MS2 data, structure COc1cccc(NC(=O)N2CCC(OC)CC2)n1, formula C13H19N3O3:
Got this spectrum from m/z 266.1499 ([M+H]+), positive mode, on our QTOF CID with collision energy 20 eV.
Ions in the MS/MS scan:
151.051 100
266.150 53
116.108 42
84.081 18
142.087 10
CCS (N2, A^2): 161.7
